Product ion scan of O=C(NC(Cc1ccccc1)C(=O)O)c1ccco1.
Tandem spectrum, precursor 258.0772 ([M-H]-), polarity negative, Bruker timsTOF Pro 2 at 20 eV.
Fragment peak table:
INTENSE [30-100%]: 214.0879 [C13H12NO2-] 258.0781 [C14H12NO4-]
MODERATE [5-30%]: 67.0190 [C4H3O-] 91.0555 [C7H7-] 95.0142 [C5H3O2-] 110.0235 [C5H4NO2-] 122.0245 [C6H4NO2-] 123.0323 [C6H5NO2-] 147.0451 [C9H7O2-]
FAINT [0-5%]: 103.0547 [C8H7-] 146.0608 [C9H8NO-] 187.0770
CCS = 160.2
